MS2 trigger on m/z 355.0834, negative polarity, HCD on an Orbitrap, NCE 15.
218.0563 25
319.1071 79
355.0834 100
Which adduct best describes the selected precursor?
[M+Cl]-
Which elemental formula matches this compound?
C14H16F4N2O2
What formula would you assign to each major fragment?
319.1071 C14H15F4N2O2-
In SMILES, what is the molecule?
O=C(Nc1cccc(F)c1)N1CCC(C(O)C(F)(F)F)CC1
